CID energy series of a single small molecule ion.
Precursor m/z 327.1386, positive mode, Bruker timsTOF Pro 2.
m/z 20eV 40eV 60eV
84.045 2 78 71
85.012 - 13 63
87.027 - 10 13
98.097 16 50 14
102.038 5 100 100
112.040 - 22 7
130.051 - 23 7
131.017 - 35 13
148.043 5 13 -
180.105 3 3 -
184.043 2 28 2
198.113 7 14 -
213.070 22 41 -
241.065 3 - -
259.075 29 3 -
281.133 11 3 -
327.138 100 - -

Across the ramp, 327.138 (C15H23N2O4S+) is the base peak at the low end and 102.038 (C4H8NS+) at the high end.
Q: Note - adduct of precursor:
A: [M+H]+
Q: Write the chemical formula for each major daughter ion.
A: 281.133 C14H21N2O2S+, 259.075 C10H15N2O4S+, 213.070 C9H13N2O2S+, 184.043 C8H10NO2S+, 148.043 C5H10NO2S+, 131.017 C5H7O2S+, 130.051 C5H8NO3+, 112.040 C5H6NO2+
Q: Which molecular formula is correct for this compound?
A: C15H22N2O4S
Q: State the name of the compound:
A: 3-(1-cyclopentyl-5-oxopyrrolidine-3-amido)thiolane-3-carboxylic acid
Q: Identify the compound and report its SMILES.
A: O=C(NC1(C(=O)O)CCSC1)C1CC(=O)N(C2CCCC2)C1
